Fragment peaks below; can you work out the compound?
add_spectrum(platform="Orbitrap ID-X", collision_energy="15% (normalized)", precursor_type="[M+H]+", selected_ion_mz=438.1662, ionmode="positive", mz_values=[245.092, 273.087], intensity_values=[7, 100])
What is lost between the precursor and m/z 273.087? C9H11NO2. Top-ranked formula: C23H23N3O6. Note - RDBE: 14. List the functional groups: carboxylic acid; amide; methoxy; benzene ring. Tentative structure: COc1ccc(-c2ccc(=O)n(CC(=O)NC(Cc3ccccc3)C(=O)O)n2)cc1OC.
